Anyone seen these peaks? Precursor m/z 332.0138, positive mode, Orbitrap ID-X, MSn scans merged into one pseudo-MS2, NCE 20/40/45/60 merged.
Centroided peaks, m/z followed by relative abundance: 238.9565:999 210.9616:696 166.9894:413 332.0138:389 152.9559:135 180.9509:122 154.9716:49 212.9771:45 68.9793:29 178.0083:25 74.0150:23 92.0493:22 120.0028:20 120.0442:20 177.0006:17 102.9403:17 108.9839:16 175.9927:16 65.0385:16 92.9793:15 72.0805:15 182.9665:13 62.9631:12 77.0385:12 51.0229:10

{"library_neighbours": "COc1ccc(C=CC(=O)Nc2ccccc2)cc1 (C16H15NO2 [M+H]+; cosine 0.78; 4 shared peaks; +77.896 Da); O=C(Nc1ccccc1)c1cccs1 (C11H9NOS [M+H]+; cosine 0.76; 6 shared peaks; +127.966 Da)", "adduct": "[M+H]+", "formula": "C16H10ClNO3S", "fragments": "238.9565 C10H4ClO3S+; 212.9771 C9H6ClO2S+; 210.9616 C9H4ClO2S+; 180.9509 C8H2ClOS+; 154.9716 C7H4ClS+; 152.9559 C7H2ClS+", "groups": "amide, benzene ring, thiophene, aryl chloride", "smiles": "c1c2c(cc3sc(C(=O)Nc4ccccc4)c(Cl)c13)OCO2"}
